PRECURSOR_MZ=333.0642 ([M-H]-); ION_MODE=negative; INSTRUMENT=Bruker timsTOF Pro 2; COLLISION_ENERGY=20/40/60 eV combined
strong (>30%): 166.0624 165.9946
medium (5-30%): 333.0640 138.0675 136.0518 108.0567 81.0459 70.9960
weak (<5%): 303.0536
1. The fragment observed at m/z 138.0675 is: C6H8N3O-
2. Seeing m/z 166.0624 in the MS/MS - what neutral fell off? C5H4F3NS
3. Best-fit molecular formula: C12H13F3N4O2S
4. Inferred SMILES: Cc1nc(C(F)(F)F)sc1C(=O)NC(CO)c1ccnn1C
